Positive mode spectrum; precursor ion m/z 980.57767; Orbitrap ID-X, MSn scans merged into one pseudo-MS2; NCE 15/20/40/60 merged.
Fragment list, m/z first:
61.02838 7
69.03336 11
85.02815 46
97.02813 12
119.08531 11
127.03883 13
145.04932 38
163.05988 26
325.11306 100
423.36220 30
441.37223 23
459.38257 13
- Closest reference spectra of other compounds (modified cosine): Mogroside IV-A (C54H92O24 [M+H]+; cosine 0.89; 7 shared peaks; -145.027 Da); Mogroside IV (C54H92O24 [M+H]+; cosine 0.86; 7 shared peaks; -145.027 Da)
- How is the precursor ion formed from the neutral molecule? [M+NH4]+
- Which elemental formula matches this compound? C48H82O19
- Main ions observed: 423.36220 C30H47O+; 145.04932 C6H9O4+; 85.02815 C4H5O2+
- Unsaturation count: 8
- Which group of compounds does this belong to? Steroids and steroid derivatives
- Best-matching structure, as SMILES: CC(CCC(OC1OC(COC2OC(CO)C(O)C(O)C2O)C(O)C(O)C1OC1OC(CO)C(O)C(O)C1O)C(C)(C)O)C1CCC2(C)C3CC=C4C(CCC(O)C4(C)C)C3(C)C(O)CC12C
- What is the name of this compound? Mogroside III A1
